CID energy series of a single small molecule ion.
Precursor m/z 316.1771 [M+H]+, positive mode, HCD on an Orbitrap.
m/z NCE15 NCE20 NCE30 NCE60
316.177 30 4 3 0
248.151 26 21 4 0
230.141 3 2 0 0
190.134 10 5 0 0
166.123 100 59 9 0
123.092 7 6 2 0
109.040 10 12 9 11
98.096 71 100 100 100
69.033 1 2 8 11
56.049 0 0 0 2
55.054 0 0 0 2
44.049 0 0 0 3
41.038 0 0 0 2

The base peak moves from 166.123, C10H16NO+, at the lowest energy to 98.096, C6H12N+, at the highest.
- Which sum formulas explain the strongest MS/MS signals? 248.151 C12H18N5O+; 166.123 C10H16NO+; 109.040 C5H5N2O+; 98.096 C6H12N+; 69.033 C4H5O+
- Composition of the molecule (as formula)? C16H21N5O2
- Compound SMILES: C1CCCC(c2noc(-c3cnn(C)c3)n2)N(C(=O)C2CC2)C1
